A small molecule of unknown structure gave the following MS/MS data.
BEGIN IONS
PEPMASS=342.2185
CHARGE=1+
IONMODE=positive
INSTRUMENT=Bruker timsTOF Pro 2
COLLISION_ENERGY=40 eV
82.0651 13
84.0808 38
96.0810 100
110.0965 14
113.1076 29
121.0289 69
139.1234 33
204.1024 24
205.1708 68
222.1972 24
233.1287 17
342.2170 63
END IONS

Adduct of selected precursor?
[M+H]+
Identify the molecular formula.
C20H27N3O2
Predicted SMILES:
CC(C)(CCC#N)CN1CCC2(CC1)CNC(=O)c1ccccc1O2
